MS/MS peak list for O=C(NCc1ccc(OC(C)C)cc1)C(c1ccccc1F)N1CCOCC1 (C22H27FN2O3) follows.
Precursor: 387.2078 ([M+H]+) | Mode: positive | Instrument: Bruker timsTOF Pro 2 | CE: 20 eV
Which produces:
[107.0495:33] [149.0967:47] [194.0983:36] [387.2083:100]
Ion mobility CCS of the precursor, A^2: 199.2
